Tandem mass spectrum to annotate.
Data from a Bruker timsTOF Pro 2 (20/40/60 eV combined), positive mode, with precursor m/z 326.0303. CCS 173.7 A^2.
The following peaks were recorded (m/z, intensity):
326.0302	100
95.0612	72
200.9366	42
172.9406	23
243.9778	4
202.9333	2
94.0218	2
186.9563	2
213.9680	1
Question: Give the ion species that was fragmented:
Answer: [M+H]+
Question: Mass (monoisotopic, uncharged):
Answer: 325.0226
Question: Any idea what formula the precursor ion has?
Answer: C13H14BrFN3O+
Question: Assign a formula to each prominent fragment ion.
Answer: 243.9778 C9H8BrFNO+; 172.9406 C6H3BrF+
Question: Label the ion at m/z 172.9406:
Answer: C6H3BrF+
Question: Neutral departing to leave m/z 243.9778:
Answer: C4H6N2
Question: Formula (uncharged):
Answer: C13H13BrFN3O
Question: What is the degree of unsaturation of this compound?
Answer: 8
Question: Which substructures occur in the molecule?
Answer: amide; benzene ring; pyrazole; aryl fluoride; aryl bromide
Question: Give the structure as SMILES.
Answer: CN(Cc1cnn(C)c1)C(=O)c1cc(F)cc(Br)c1
Question: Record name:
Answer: 3-bromo-5-fluoro-N-methyl-N-[(1-methyl-1H-pyrazol-4-yl)methyl]benzamide
